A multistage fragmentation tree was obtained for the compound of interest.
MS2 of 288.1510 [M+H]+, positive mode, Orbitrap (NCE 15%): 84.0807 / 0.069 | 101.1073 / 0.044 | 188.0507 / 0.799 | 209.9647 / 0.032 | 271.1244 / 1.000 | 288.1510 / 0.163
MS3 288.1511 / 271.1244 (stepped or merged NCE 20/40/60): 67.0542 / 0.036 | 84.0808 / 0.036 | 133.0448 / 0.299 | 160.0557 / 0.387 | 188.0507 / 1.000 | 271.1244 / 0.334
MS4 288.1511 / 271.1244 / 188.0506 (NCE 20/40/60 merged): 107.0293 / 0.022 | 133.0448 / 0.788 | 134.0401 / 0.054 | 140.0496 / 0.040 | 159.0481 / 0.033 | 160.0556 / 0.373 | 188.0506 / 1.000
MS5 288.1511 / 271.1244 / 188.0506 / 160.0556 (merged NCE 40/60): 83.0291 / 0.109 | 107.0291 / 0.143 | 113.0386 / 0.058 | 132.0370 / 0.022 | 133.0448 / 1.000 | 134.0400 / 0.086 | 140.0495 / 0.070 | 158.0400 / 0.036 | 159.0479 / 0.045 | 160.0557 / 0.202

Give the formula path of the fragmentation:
C16H19FN3O+, minus H3N gives C16H16FN2O+, minus C5H9N gives C11H7FNO+, minus CO gives C10H7FN+
{"formula": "C16H18FN3O", "smiles": "NC(CNC(=O)c1c[nH]cc1-c1ccc(F)cc1)C1CC1"}
